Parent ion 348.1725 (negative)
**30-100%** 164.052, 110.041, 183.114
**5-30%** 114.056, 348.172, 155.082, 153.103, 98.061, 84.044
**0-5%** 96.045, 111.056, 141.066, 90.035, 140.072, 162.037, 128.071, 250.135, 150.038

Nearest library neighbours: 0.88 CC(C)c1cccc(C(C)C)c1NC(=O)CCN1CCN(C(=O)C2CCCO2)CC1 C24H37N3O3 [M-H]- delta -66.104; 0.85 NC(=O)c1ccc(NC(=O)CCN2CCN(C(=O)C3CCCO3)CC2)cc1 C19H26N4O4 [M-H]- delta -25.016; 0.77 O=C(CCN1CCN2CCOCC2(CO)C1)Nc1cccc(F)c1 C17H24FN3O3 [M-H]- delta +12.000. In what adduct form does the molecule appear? [M-H]-. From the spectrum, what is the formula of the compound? C18H24FN3O3. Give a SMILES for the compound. O=C(CCN1CCN(C(=O)C2CCCO2)CC1)Nc1cccc(F)c1. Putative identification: N-(3-fluorophenyl)-3-[4-(oxolane-2-carbonyl)piperazin-1-yl]propanamide. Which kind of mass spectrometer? Bruker timsTOF Pro 2. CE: 40 eV. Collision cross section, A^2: 186.8.
